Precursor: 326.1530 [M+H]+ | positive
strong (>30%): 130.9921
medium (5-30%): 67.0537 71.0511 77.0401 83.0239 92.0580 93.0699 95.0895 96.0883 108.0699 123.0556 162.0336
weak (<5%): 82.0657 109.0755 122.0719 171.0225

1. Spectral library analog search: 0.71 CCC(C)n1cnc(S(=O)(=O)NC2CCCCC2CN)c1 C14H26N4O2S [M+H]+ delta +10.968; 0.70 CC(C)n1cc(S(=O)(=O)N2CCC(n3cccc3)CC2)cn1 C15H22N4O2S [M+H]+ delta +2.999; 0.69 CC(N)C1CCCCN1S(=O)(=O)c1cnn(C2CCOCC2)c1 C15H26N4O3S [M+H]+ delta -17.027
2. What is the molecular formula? C15H23N3O3S
3. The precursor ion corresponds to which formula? C15H24N3O3S+
4. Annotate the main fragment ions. 130.9921 C3H3N2O2S+; 123.0556 C6H7N2O+; 93.0699 C7H9+; 77.0401 C6H5+; 67.0537 C5H7+
5. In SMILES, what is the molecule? CN(C(C1CC1)C1CC1)S(=O)(=O)c1cnn(C2CCOC2)c1
6. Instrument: Bruker timsTOF Pro 2
7. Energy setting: 60 eV
8. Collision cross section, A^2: 178.5
